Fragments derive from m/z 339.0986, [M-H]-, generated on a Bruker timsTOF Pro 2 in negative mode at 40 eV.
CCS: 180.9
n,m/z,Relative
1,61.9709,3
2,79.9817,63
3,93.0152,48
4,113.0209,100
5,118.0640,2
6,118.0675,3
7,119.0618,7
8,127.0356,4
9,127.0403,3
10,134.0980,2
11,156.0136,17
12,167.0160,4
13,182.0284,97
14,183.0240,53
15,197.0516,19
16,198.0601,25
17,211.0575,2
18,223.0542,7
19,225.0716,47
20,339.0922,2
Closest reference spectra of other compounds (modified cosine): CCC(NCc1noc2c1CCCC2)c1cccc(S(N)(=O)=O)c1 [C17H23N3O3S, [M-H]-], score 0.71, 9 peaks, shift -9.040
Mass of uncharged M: 340.1057
Which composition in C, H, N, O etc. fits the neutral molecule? C16H18F2N2O2S
Structural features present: secondary amine; sulfonamide; benzene ring; aryl fluoride
Connectivity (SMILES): CCC(NCc1cc(F)ccc1F)c1cccc(S(N)(=O)=O)c1
